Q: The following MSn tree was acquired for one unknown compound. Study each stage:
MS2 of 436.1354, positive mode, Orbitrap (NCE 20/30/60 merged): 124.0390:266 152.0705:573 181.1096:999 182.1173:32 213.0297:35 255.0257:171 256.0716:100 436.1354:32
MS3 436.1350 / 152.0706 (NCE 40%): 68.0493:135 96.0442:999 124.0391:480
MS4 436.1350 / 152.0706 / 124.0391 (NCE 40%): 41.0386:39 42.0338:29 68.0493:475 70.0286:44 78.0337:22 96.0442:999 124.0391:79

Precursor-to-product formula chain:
C20H26N3O4S2+, minus C12H16N2O2S2 gives C8H10NO2+, minus C2H4 gives C6H6NO2+
{"adduct": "[M+H]+", "formula": "C20H25N3O4S2", "smiles": "CCOc1ccc(OCC)c(NS(=O)(=O)c2c(C)sc(C)c2-c2cc(C)[nH]n2)c1"}
